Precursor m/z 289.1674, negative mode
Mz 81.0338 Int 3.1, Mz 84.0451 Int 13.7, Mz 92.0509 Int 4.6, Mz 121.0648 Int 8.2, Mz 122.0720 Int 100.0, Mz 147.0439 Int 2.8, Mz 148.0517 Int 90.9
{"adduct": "[M-H]-", "formula": "C15H22N4O2", "fragments": "148.0517 C7H6N3O-; 122.0720 C6H8N3-; 121.0648 C8H9O-; 92.0509 C6H6N-; 84.0451 C4H6NO-", "groups": "amide; lactam; pyrazole", "smiles": "CC(C)C(C(=O)Nc1cc(C2CC2)n[nH]1)N1CCCC1=O", "instrument": "Bruker timsTOF Pro 2", "collision_energy": "60 eV", "ccs": "176.8"}
